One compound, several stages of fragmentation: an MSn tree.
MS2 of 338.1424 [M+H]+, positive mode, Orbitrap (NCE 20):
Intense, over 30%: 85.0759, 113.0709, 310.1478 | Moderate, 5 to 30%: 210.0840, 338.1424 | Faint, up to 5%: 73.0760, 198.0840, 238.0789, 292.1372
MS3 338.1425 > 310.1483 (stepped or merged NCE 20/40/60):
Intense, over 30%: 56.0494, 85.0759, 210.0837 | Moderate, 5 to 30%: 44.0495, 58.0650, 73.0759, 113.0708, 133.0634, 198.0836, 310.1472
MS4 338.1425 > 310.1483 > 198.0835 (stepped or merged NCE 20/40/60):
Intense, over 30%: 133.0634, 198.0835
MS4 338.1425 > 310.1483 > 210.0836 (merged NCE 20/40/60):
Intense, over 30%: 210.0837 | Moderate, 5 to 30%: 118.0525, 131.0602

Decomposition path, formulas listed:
C15H18F2N5O2+ -(CO)-> C14H18F2N5O+ -(C5H8N2O)-> C9H10F2N3+
C15H18F2N5O2+ -(CO)-> C14H18F2N5O+ -(C4H8N2O)-> C10H10F2N3+
- Which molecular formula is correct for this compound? C15H17F2N5O2
- Structure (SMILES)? O=C1CN(CC(=O)Nc2nn(CC(F)F)c3ccccc23)CCN1
